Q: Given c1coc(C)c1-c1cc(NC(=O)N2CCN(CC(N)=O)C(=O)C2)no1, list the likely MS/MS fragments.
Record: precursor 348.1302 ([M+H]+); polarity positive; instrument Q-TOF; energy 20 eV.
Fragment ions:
strong [over 30%] at m/z 141.0671 [C6H9N2O2+], 156.0776 [C6H10N3O2+], 303.1097 [C14H15N4O4+], 331.1051 [C15H15N4O5+].
medium [5 to 30%] at m/z 83.0606 [C4H7N2+], 113.0713 [C5H9N2O+], 158.0934 [C6H12N3O2+], 163.0498 [C8H7N2O2+], 185.0569, 191.0438, 192.0401 [C8H6N3O3+], 195.0837, 304.1077 [C13H14N5O4+], 348.1292 [C15H18N5O5+].
weak [up to 5%] at m/z 191.0481, 304.1186 [C14H16N4O4+].
CCS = 249.7
